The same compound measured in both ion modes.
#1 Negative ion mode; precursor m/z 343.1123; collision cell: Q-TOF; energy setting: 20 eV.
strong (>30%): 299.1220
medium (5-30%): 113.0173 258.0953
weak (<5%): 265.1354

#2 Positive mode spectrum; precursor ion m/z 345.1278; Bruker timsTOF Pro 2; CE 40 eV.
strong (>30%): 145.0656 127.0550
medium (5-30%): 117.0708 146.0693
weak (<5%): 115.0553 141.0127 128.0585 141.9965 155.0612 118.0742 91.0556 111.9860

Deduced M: 344.1196 from 343.1123 as [M-H]-; 344.1205 from 345.1278 as [M+H]+.
1. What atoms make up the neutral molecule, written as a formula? C18H20N2O3S
2. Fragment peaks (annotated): from the [M-H]- precursor, 299.1220 C17H19N2OS-, 113.0173 C4H5N2S-
3. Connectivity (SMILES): CC(C)c1ccc(C2CC2C(=O)NCc2nc(C(=O)O)cs2)cc1
